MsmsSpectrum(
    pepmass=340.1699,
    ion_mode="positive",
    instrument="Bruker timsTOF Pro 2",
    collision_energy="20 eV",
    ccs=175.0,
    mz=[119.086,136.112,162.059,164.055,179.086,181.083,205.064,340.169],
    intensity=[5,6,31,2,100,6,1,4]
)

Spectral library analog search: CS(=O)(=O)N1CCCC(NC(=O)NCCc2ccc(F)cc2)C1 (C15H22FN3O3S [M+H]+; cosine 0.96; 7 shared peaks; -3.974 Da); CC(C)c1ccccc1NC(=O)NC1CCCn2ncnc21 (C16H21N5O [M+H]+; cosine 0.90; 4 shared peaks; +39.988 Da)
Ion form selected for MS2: [M+H]+
What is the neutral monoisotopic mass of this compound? 339.1617
Empirical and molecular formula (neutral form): C16H25N3O3S
Ion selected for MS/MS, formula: C16H26N3O3S+
Predicted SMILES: Cc1ccccc1CCNC(=O)NC1CCCN(S(C)(=O)=O)C1
Annotated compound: 1-(1-methanesulfonylpiperidin-3-yl)-3-[2-(2-methylphenyl)ethyl]urea
